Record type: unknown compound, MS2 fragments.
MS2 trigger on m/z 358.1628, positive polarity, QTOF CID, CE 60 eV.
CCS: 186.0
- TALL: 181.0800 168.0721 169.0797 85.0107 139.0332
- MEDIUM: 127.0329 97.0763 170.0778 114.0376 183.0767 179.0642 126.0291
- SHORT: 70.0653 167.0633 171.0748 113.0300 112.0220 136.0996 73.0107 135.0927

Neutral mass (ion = [M+H]+): 358.1628 - 1.0073 = 357.1555 Da.
Q: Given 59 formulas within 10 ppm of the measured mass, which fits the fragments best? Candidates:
C11H22F3N7OS -1.0 ppm, 97%
C14H21F2N7S +2.2 ppm, 97%
C16H27N3O2S2 +3.0 ppm, 96%
C15H29ClFNO3S +4.1 ppm, 88%
C14H29FNO4PS +4.6 ppm, 91%
Candidates C16H27N3O2S2 and C14H21F2N7S explain the spectrum equally; C16H27N3O2S2 is correct (+3.0 ppm, RDBE 5).
Working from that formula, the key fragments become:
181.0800 C9H13N2S+, loss of C7H15NO2S
169.0797 C8H13N2S+, loss of C8H15NO2S
168.0721 C8H12N2S+, loss of C8H16NO2S
139.0332 C6H7N2S+, loss of C10H21NO2S
85.0107 C4H5S+, loss of C12H23N3O2S
Substructures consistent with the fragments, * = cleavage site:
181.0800 *CCc1csc(N2CCCC2)n1
169.0797 *Cc1csc(N2CCCC2)n1
168.0721 *Cc1csc(N2CCCC2)n1
So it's O=S(=O)(CC1CCCCC1)NCCc1csc(N2CCCC2)n1, which fits C16H27N3O2S2.
